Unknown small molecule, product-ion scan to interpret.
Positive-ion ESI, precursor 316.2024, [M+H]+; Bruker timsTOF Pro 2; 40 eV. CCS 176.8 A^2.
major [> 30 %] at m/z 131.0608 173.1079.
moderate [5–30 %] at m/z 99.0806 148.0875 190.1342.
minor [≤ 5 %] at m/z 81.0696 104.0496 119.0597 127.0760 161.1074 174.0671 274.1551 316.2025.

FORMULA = C18H25N3O2
SMILES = CC1OCCCC1C(=O)NCc1nc2ccccc2n1C(C)C
